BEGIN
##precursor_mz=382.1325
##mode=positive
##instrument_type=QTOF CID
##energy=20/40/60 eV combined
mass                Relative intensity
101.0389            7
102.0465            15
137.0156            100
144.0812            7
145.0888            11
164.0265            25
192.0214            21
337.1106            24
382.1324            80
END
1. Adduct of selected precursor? [M+H]+
2. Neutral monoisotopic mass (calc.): 381.1244
3. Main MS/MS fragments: 337.1106 C20H18ClN2O+, 192.0214 C10H7ClNO+, 164.0265 C9H7ClN+
4. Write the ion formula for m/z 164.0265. C9H7ClN+
5. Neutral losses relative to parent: CH3NO (formamide (or NH3 + CO)) to 337.1106
6. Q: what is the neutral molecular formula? C21H20ClN3O2
7. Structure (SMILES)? NC(=O)C1(c2ccccc2)CCN(Cc2coc(-c3cccc(Cl)c3)n2)C1
8. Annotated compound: 1-{[2-(3-chlorophenyl)-1,3-oxazol-4-yl]methyl}-3-phenylpyrrolidine-3-carboxamide
